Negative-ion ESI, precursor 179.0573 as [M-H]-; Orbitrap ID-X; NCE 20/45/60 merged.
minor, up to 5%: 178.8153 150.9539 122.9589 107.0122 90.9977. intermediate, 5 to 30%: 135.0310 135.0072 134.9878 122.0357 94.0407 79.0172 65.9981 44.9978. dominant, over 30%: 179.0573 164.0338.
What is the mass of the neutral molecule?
180.0647
Which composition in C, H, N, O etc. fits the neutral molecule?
C7H8N4O2
Which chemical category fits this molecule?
Imidazopyrimidines / Purines and purine derivatives
What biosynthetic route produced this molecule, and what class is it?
Alkaloids > Pseudoalkaloids
Tentative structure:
Cn1c(=O)c2[nH]cnc2n(C)c1=O
Compound:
theophylline
Organisms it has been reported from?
Paullinia cupana, Ilex paraguariensis, Theobroma cacao, among others
